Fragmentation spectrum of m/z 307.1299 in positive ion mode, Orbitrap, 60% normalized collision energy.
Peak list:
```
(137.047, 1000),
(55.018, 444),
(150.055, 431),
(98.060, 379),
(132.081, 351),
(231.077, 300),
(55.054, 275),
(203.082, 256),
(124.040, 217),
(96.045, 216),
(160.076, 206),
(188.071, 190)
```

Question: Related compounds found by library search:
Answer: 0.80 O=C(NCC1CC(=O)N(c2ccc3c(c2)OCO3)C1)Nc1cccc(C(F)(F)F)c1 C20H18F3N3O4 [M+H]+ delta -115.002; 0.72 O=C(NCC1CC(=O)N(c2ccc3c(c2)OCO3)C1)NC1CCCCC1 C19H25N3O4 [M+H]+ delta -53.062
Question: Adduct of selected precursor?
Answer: [M+H]+
Question: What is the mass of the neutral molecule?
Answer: 306.1216
Question: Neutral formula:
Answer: C15H18N2O5
Question: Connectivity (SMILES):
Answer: CCOC(=O)NCC1CC(=O)N(c2ccc3c(c2)OCO3)C1
